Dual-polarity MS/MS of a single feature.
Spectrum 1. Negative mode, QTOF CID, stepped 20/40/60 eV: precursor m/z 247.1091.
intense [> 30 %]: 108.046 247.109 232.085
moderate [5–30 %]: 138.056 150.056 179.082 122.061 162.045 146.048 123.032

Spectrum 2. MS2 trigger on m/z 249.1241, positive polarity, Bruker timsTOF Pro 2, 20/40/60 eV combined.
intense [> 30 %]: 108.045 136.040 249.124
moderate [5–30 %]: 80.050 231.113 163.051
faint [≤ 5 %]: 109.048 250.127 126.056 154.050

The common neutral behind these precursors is 248.1164 from 247.1091 as [M-H]-; 248.1168 from 249.1241 as [M+H]+.
Q: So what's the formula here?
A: C13H16N2O3
Q: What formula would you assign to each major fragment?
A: from the [M+H]+ precursor, 231.113 C13H15N2O2+; 163.051 C8H7N2O2+; 136.040 C7H6NO2+; 108.045 C6H6NO+; 80.050 C5H6N+
Q: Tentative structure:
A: Cc1cc(O)nc(C(=O)N2CC(O)(C3CC3)C2)c1
